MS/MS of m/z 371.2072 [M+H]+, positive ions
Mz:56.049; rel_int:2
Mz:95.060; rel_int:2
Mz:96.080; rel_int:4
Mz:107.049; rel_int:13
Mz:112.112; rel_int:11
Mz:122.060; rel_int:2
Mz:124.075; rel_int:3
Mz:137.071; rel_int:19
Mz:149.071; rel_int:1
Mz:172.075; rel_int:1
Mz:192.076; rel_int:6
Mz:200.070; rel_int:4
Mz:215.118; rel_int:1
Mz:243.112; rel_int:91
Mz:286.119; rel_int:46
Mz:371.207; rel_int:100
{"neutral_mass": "370.2005", "formula": "C20H26N4O3", "precursor_ion": "C20H27N4O3+", "fragments": "286.119 C15H16N3O3+; 243.112 C14H15N2O2+; 137.071 C7H9N2O+; 112.112 C7H14N+; 107.049 C7H7O+", "neutral_losses": "C5H11N (piperidine) to 286.119", "smiles": "CN1C(=O)NC(c2ccc(O)cc2)C2=C1CN(CCN1CCCCC1)C2=O", "instrument": "Orbitrap ID-X", "collision_energy": "stepped or merged NCE 20/45/60"}
